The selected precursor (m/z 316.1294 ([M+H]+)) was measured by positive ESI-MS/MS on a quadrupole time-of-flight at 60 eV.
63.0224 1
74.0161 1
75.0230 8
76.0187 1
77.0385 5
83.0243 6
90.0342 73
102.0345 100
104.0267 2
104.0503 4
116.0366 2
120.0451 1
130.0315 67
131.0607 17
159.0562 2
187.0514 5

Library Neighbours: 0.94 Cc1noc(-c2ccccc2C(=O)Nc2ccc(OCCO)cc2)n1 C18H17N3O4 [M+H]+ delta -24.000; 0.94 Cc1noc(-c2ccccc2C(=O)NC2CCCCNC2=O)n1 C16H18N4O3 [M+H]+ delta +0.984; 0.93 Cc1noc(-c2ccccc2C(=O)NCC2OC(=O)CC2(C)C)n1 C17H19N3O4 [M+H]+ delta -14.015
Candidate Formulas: C16H17N3O4 (+0.7 ppm), C11H23FNO6P (-8.2 ppm), C19H19ClFN (+9.9 ppm); 44 CHNOPSFCl formulas within 10 ppm
Formula: C16H17N3O4
Precursor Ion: C16H18N3O4+
Groups: carboxylic acid; amide; benzene ring; piperidine
Smiles: Cc1noc(-c2ccccc2C(=O)N2CCCC(C(=O)O)C2)n1
Name: 1-[2-(3-methyl-1,2,4-oxadiazol-5-yl)benzoyl]piperidine-3-carboxylic acid
